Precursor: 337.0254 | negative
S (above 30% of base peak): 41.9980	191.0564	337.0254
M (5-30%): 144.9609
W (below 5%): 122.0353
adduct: [M-H]-
formula: C14H12Cl2N4O2
precursor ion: C14H11Cl2N4O2-
fragments: 191.0564 C8H7N4O2-, 144.9609 C6H3Cl2-, 122.0353 C5H4N3O-, 41.9980 CNO-
smiles: O=C(NCCNC(=O)c1ccc(Cl)cc1Cl)c1cnccn1
instrument: Orbitrap ID-X
collision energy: stepped or merged NCE 20/30/60
